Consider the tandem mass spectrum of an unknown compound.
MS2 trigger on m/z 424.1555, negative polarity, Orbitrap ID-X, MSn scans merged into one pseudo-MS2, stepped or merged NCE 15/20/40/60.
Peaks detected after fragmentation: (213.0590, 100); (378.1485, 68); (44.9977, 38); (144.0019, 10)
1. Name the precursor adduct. [M+HCOO]-
2. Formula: C18H23ClFN5O
3. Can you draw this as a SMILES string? CC(C)Cn1cc(NC(=O)N2CCN(c3ccc(F)cc3Cl)CC2)cn1
